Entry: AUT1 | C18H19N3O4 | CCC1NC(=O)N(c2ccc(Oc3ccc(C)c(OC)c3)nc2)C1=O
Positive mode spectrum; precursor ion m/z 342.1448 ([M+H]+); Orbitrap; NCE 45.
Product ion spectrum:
| m/z | rel. int. | ion |
|---|---|---|
| 58.0652 | 21 | C3H8N+ |
| 122.0728 | 46 | C8H10O+ |
| 221.0800 | 21 |  |
| 242.0692 | 27 |  |
| 257.0924 | 999 | C14H13N2O3+ |
| 271.1448 | 60 | C16H19N2O2+ |
| 342.1452 | 131 | C18H20N3O4+ |
